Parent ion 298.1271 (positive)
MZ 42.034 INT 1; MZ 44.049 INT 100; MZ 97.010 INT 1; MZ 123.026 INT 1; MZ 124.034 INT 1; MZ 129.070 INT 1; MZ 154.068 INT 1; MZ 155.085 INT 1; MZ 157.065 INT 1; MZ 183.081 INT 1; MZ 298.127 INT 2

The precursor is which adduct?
[M+H]+
Write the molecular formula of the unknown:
C18H19NOS
What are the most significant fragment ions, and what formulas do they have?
44.049 C2H6N+
What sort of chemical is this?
Naphthalenes
Inferred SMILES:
CNCCC(Oc1cccc2ccccc12)c1cccs1
Identify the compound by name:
duloxetine
Instrument:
Orbitrap ID-X
Which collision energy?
merged NCE 15/20/60
